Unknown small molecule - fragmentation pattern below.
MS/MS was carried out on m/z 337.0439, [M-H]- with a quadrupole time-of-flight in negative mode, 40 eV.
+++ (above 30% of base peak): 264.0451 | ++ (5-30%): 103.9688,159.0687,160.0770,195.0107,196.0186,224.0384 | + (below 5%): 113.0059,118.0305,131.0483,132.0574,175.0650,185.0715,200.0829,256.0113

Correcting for [M-H]-, the parent compound comes out at 337.0439 + 1.0073 = 338.0512 Da.
My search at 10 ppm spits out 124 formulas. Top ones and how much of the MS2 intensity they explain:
C13H14N4O3S2 +1.3 ppm, 100%
C7H11ClF4N6O3 -1.6 ppm, 100%
C10H10ClF3N6O2 +1.7 ppm, 100%
C10H15FN4O4S2 -2.1 ppm, 100%
Tie-break: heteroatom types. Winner C13H14N4O3S2 (+1.3 ppm, RDBE 9); runner-up C7H11ClF4N6O3 needs more element kinds.
Candidate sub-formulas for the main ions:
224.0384 C10H10NO3S-, loss of C3H3N3S
195.0107 C9H7O3S-, loss of C4H6N4S
160.0770 C10H10NO-, loss of C3H3N3O2S2
113.0059 C5H5OS-, loss of C8H8N4O2S
Structural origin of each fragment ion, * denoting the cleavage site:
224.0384 *S(=O)(=O)c1ccc(NC(=O)C2CC2)cc1
160.0770 *c1ccc(NC(=O)C2CC2)cc1
Our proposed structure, c1cc(NC(=O)C2CC2)ccc1S(=O)(=O)Nc1nnc(C)s1, matches the formula C13H14N4O3S2.
